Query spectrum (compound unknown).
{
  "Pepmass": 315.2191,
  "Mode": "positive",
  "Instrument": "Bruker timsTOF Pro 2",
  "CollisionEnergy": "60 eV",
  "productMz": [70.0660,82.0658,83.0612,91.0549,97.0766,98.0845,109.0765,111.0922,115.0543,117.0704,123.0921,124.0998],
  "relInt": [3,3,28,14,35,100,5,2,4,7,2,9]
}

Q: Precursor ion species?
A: [M+H]+
Q: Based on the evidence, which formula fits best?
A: C18H26N4O
Q: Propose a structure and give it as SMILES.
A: CN1CCN(CC(O)Cc2ccccc2)CC1c1nccn1C
